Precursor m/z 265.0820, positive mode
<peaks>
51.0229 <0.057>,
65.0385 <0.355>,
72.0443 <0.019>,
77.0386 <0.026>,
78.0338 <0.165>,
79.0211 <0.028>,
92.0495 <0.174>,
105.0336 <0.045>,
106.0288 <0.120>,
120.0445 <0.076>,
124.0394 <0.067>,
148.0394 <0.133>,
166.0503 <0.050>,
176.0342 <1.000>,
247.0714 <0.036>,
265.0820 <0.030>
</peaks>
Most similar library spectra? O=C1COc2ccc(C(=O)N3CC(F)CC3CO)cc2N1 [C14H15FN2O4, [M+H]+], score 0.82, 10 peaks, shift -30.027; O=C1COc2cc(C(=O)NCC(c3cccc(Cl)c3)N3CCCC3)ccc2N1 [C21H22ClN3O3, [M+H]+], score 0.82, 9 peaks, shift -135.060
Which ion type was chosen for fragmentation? [M+H]+
Suggest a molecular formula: C12H12N2O5
Fragmentation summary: 176.0342 C9H6NO3+; 148.0394 C8H6NO2+; 120.0445 C7H6NO+; 106.0288 C6H4NO+; 105.0336 C7H5O+; 92.0495 C6H6N+; 78.0338 C5H4N+; 65.0385 C5H5+
Diagnostic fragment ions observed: 105.0336 = benzoyl, 77.0386 = phenyl
Candidate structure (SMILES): O=C(O)CCNC(=O)c1ccc2c(c1)OCC(=O)N2
Instrument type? Orbitrap ID-X, MSn scans merged into one pseudo-MS2
Collision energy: stepped or merged NCE 15/20/40/60
